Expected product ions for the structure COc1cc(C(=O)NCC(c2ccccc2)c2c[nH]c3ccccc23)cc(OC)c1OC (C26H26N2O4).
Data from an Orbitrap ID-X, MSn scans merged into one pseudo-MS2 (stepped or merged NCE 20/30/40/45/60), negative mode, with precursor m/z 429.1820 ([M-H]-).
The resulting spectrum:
S [over 30%]: [41.998 [CNO-] 210.076 [C10H12NO4-] 220.076 429.180 [C26H25N2O4-]]
M [5 to 30%]: [132.045 [C8H6NO-] 192.081 205.089 206.096 [C15H12N-]]
W [up to 5%]: [128.050 [C9H6N-] 142.029 193.036 [C9H7NO4-] 208.060 [C10H10NO4-] 399.133 [C24H19N2O4-] 414.157 [C25H22N2O4-]]
